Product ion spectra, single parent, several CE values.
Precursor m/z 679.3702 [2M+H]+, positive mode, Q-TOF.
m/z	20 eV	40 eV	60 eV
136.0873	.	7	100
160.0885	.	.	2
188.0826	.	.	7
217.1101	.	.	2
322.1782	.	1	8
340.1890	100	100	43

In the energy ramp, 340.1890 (C17H22N7O+) starts as the base peak and 136.0873 (C7H10N3+) ends as it.
FORMULA	C17H21N7O
SMILES	Cc1cc(C(=O)NCCc2nnc3n2CCC3)c2c(C)nn(C)c2n1
